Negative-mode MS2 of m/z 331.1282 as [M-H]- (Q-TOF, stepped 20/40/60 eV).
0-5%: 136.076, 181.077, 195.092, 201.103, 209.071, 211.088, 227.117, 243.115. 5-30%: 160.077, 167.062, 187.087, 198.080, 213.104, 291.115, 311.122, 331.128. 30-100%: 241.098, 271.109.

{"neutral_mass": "332.1348", "precursor_ion": "C15H18F3N2O3-", "fragments": "271.109 C15H15N2O3-; 213.104 C13H13N2O-; 198.080 C12H10N2O-", "formula": "C15H19F3N2O3", "rdbe": "6", "groups": "amide, methoxy, tertiary amine, benzene ring, morpholine, trifluoromethyl", "smiles": "COCc1cccc(NC(=O)C2COCCN2CC(F)(F)F)c1"}
